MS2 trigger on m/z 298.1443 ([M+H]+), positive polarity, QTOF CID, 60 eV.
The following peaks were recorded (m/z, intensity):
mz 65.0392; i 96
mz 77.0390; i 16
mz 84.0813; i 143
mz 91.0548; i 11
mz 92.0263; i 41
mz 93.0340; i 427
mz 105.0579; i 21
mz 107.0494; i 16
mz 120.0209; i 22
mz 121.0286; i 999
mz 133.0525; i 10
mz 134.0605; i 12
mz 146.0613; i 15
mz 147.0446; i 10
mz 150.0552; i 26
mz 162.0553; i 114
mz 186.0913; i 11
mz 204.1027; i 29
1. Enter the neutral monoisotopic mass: 297.1365
2. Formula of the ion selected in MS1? C18H20NO3+
3. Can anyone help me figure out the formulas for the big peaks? 121.0286 C7H5O2+; 93.0340 C6H5O+; 84.0813 C5H10N+
4. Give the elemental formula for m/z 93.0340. C6H5O+
5. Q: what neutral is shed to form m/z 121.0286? C11H15NO
6. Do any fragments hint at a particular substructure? 84.0813 = tetrahydropyridinium (piperidine type)
7. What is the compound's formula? C18H19NO3
8. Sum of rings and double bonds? 10
9. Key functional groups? amide; phenol; benzene ring; piperidine
10. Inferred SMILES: O=C(c1ccccc1O)N1CCC(Oc2ccccc2)CC1
